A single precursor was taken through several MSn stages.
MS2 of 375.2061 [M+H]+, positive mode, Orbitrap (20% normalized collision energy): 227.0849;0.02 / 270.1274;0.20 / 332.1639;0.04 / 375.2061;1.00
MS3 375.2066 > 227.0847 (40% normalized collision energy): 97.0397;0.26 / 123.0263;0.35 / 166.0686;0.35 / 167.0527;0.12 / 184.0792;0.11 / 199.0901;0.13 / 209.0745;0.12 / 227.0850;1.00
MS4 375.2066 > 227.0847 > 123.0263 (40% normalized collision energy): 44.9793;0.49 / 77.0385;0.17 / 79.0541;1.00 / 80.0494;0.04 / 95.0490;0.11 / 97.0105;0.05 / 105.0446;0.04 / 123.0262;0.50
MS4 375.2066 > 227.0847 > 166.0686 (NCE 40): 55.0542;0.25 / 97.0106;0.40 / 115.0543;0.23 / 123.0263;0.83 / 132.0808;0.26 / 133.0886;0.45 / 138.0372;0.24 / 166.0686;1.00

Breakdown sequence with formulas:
C16H31N4O4S+ -(C6H16N2O2)-> C10H15N2O2S+ -(C3H8N2O2)-> C7H7S+
C16H31N4O4S+ -(C6H16N2O2)-> C10H15N2O2S+ -(CH3NO2)-> C9H12NS+
Formula	C16H30N4O4S
Smiles	NCCOCCOCCNC(=O)CCCCC1SCC2NC(=O)NC21
